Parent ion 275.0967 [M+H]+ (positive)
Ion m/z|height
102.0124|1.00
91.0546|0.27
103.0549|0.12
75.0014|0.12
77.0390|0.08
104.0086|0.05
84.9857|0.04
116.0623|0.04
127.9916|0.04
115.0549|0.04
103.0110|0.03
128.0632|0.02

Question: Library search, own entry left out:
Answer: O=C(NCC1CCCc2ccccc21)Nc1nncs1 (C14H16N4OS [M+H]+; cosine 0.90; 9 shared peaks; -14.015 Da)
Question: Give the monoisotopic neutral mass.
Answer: 274.0888
Question: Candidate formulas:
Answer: C9H17ClF2N2O3 (-0.6 ppm), C7H13F3N4O4 (+1.9 ppm), C13H14N4OS (+2.2 ppm); 31 CHNOPSFCl formulas within 10 ppm
Question: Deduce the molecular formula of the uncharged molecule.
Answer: C13H14N4OS
Question: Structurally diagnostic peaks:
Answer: 77.0390 = phenyl
Question: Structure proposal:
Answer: c1cccc(C2(CNC(=O)Nc3nncs3)CC2)c1
Question: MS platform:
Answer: Bruker timsTOF Pro 2
Question: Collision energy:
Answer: 60 eV
Question: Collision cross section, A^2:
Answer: 156.2
